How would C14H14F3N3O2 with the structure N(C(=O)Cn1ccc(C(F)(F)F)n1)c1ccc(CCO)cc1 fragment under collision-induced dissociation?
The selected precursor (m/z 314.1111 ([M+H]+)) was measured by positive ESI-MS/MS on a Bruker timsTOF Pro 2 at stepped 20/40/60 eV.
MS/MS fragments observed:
5-30%: 77.039 [C6H5+] 99.036 [C4H4FN2+] 101.020 103.055 [C8H7+] 117.058 [C8H7N+] 119.073 [C8H9N+] 120.081 121.065 [C8H9O+] 132.081 150.092 278.091 [C14H11F3N3+] 314.112 [C14H15F3N3O2+]
above 30% of base peak: 149.033 [C5H4F3N2+] 296.101 [C14H13F3N3O+]
